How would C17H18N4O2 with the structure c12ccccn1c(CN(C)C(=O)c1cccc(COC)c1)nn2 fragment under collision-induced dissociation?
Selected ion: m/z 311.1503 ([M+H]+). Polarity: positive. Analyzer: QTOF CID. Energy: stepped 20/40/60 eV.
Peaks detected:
77.0388 | 3 (C6H5+) / 78.0349 | 9 / 89.0389 | 41 (C7H5+) / 91.0547 | 6 (C7H7+) / 119.0497 | 6 (C8H7O+) / 121.0654 | 15 (C8H9O+) / 132.0561 | 100 (C7H6N3+) / 149.0603 | 87 (C9H9O2+) / 180.0814 | 4 / 207.0796 | 2 / 208.0876 | 5 / 236.0832 | 15 (C14H10N3O+) / 243.1135 | 2 / 279.1251 | 5 (C16H15N4O+) / 311.1509 | 28 (C17H19N4O2+)
CCS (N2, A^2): 178.5
